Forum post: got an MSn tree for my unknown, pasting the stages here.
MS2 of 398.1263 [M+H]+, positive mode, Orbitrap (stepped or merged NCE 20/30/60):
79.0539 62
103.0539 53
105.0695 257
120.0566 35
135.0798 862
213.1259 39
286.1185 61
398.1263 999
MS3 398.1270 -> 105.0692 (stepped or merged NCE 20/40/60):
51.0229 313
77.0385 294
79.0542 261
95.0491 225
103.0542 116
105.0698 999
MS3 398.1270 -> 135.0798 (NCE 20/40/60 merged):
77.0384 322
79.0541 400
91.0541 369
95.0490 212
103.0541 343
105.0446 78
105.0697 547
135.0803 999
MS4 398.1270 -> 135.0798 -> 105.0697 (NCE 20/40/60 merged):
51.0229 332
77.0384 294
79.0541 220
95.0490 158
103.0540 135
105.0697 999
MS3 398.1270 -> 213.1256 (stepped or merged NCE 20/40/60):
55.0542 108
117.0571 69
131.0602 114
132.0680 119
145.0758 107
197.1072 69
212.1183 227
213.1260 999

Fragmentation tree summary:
C21H21ClN3O3+ -(C13H12ClN3O3)-> C8H9+
C21H21ClN3O3+ -(C12H10ClN3O2)-> C9H11O+ -(CH2O)-> C8H9+
C21H21ClN3O3+ -(C8H6ClO3)-> C13H15N3+
Q: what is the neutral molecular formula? C21H20ClN3O3. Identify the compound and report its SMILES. COc1ccc(CCN2CC3=C(C2=O)C(c2ccccc2Cl)NC(=O)N3)cc1.
